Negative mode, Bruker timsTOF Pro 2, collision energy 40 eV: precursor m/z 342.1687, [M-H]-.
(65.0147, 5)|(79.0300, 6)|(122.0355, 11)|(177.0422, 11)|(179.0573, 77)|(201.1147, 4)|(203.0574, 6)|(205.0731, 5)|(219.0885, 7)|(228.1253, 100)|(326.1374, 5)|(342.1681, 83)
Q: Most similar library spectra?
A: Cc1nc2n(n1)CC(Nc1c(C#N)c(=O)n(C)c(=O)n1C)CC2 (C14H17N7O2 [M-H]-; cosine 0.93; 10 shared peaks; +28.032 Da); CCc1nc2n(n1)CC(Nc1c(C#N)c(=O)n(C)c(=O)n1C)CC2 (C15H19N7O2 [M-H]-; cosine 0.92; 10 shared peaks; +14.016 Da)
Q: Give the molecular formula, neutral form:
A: C16H21N7O2
Q: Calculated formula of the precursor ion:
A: C16H20N7O2-
Q: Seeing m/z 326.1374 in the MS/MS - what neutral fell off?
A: CH4
Q: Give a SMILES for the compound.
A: CC(C)c1nnc2n1CC(Nc1c(C#N)c(=O)n(C)c(=O)n1C)CC2
